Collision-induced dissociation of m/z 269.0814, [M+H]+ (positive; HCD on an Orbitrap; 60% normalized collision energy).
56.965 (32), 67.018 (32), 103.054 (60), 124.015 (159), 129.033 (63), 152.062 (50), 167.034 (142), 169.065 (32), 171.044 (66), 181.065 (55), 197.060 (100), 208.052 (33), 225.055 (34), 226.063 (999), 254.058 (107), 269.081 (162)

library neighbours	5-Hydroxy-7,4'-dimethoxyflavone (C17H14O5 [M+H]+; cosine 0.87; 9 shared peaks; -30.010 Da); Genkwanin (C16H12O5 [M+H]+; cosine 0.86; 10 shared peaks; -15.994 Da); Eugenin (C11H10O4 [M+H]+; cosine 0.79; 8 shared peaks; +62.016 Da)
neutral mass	268.0736
formula	C16H12O4
class	Flavonoids / O-methylated flavonoids
np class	Shikimates and Phenylpropanoids > Flavonoids
smiles	c1cccc(-c2cc(=O)c3c(O)cc(OC)cc3o2)c1
name	Tectochrysin
